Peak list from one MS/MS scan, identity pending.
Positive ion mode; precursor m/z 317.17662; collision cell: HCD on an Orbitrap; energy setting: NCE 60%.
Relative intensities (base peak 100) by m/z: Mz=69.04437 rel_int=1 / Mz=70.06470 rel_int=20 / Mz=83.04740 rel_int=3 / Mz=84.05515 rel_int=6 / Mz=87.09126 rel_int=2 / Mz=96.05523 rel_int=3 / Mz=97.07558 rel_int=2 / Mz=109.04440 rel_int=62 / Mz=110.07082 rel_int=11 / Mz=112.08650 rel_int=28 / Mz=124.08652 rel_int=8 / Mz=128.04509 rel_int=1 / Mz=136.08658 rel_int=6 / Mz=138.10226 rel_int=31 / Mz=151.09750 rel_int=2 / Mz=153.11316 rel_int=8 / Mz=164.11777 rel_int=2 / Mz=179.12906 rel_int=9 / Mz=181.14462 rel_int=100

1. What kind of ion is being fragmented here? [M+H]+
2. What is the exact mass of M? 316.1699
3. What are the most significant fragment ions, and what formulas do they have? 181.14462 C9H17N4+, 179.12906 C9H15N4+, 153.11316 C7H13N4+, 138.10226 C7H12N3+, 112.08650 C5H10N3+, 110.07082 C5H8N3+, 109.04440 C7H6F+, 70.06470 C4H8N+
4. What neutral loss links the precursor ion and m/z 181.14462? C8H5FO
5. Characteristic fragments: 109.04440 = fluorobenzyl
6. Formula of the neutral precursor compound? C17H21FN4O
7. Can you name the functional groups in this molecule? amide, aniline nitrogen, benzene ring, piperazine, imidazole, aryl fluoride
8. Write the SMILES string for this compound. C1CN(C(=O)Cc2ccc(F)cc2)CCN1c1nccn1CC
